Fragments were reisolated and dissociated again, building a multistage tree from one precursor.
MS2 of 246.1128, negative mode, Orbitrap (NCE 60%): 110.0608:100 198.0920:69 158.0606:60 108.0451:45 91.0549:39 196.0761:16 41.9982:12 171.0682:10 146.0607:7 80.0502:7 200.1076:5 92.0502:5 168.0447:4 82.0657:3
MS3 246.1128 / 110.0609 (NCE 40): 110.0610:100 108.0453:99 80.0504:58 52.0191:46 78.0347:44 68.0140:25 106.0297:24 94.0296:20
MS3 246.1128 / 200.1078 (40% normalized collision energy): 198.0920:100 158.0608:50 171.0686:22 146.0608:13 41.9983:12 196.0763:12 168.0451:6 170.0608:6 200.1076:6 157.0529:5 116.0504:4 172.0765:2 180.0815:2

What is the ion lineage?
C14H16NO3-, minus C8H8O2 gives C6H8NO-
C14H16NO3-, minus CH2O2 gives C13H14NO-
adduct: [M-H]-
formula: C14H17NO3
smiles: Cc1cccc(C(=O)N2CCCCC2C(=O)O)c1
name: 1-(3-METHYLBENZOYL)PIPERIDINE-2-CARBOXYLIC ACID
